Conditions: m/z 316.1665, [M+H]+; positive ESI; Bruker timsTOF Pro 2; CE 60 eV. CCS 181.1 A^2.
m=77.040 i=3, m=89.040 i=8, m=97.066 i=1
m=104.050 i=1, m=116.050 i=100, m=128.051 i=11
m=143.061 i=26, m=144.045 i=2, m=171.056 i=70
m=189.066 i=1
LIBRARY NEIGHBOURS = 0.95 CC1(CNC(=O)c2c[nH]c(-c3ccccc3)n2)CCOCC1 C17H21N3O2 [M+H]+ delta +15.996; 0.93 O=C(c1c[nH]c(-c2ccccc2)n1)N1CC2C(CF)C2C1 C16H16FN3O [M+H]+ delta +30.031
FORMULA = C17H21N3O3
FRAGMENTS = 171.056 C10H7N2O+, 143.061 C9H7N2+, 128.051 C9H6N+
SMILES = COC1(CNC(=O)c2c[nH]c(-c3ccccc3)n2)CCOCC1
